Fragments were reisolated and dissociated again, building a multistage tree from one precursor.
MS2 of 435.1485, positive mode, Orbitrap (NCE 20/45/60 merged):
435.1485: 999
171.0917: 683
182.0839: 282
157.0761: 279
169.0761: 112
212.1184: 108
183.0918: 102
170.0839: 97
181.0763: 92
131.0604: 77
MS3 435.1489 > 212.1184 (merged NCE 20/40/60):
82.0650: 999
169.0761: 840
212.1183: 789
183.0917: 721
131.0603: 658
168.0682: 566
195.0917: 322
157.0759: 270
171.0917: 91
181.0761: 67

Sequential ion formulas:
C23H23N4O3S+ -(C10H9NO3S)-> C13H14N3+
Question: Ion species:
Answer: [M+H]+
Question: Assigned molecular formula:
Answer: C23H22N4O3S
Question: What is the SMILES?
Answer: n1c(C2CCN(S(=O)(=O)c3ccc(-c4coc(C)n4)cc3)CC2)ccc2cccnc12
